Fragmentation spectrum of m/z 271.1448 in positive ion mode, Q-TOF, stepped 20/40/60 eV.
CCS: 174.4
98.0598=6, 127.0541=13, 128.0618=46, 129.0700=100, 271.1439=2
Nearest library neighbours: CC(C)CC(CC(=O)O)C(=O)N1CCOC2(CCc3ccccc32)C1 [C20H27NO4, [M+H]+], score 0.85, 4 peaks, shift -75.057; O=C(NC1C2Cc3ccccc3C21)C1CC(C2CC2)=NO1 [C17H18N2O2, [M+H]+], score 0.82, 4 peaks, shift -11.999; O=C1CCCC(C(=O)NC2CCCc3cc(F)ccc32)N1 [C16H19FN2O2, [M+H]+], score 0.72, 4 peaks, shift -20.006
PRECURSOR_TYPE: [M+H-H2O]+
Neutral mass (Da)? 288.1474
Formula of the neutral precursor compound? C16H20N2O3
Give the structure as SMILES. CN1C(=O)CCC1C(=O)NCC1(O)Cc2ccccc2C1
